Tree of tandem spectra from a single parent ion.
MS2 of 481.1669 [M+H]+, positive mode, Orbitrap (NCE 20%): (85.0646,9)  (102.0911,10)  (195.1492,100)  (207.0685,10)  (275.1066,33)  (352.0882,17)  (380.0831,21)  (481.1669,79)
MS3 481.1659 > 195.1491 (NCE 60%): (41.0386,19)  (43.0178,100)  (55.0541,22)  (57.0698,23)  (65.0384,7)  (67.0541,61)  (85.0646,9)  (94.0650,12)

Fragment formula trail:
C22H30ClN4O4S+ -(C11H11ClN2O3S)-> C11H19N2O+
Formula	C22H29ClN4O4S
Smiles	Cc1nn(-c2ccc(Cl)cc2)c(C)c1S(=O)(=O)N1CCC(C(=O)NCC2CCCO2)CC1
Name	1-{[1-(4-CHLOROPHENYL)-3,5-DIMETHYL-1H-PYRAZOL-4-YL]SULFONYL}-N-[(OXOLAN-2-YL)METHYL]PIPERIDINE-4-CARBOXAMIDE
